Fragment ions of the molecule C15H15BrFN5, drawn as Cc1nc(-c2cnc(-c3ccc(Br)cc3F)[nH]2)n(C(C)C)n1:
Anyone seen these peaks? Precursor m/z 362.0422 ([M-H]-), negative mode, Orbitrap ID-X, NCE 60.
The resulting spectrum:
78.919 = 999 Br- | 263.958 = 260 | 264.978 = 97 | 291.989 = 41 | 318.988 = 32 C12H7BrFN5- | 319.995 = 496 C12H8BrFN5-
